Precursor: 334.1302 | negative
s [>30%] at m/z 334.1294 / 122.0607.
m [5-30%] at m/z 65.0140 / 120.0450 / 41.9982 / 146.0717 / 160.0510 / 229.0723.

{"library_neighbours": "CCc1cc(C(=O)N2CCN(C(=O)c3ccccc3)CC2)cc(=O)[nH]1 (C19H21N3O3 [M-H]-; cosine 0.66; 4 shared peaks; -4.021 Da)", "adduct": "[M-H]-", "neutral_mass": "335.1382", "formula": "C18H17N5O2", "name": "Lck inhibitor 2", "smiles": "Cc1ccc(O)cc1Nc1ccnc(Nc2cccc(C(N)=O)c2)n1", "instrument": "Orbitrap ID-X", "collision_energy": "NCE 20/30/60 merged"}
